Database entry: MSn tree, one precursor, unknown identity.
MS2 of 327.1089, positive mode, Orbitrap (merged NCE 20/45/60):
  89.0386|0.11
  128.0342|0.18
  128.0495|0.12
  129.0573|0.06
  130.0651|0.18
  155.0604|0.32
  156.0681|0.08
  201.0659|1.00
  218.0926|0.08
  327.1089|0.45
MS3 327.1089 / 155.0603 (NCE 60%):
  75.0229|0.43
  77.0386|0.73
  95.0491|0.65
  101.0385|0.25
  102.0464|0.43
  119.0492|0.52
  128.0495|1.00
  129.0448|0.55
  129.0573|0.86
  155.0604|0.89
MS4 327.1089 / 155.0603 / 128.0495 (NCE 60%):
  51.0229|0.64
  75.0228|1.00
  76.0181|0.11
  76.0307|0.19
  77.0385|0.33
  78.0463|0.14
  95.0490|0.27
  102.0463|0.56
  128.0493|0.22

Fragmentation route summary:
C16H15N4O4+, minus C6H8N2O4 gives C10H7N2+, minus CHN gives C9H6N+
ADDUCT: [M+H]+
FORMULA: C16H14N4O4
SMILES: Cc1ocnc1C(=O)NCc1cccc(-n2ccc(C(=O)O)n2)c1
